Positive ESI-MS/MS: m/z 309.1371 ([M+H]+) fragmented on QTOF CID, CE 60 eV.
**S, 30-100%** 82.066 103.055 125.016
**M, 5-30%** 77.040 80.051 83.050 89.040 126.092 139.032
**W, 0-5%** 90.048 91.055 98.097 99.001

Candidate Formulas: C16H21ClN2O2 (+2.2 ppm), C8H19F3N4O5 (-3.0 ppm), C12H14F2N8 (-3.7 ppm), C11H22Cl2N6 (+4.9 ppm), C11H21ClF4N2O (+6.4 ppm); 35 CHNOPSFCl formulas within 10 ppm
Formula: C16H21ClN2O2
Fragments: 139.032 C8H8Cl+, 126.092 C7H12NO+, 125.016 C7H6Cl+, 103.055 C8H7+, 89.040 C7H5+, 83.050 C5H7O+, 82.066 C5H8N+, 77.040 C6H5+
Name: 2-{1-[3-(4-chlorophenyl)propanoyl]piperidin-4-yl}acetamide
Smiles: NC(=O)CC1CCN(C(=O)CCc2ccc(Cl)cc2)CC1
